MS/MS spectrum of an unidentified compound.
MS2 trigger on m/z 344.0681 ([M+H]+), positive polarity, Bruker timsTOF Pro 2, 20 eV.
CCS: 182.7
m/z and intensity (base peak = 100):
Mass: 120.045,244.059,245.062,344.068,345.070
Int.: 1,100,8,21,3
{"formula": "C14H12F3N3O2S", "groups": "amide; benzene ring; thiazole; trifluoromethyl", "smiles": "O=C(CCC(F)(F)F)Nc1ccc(C(=O)Nc2nccs2)cc1"}
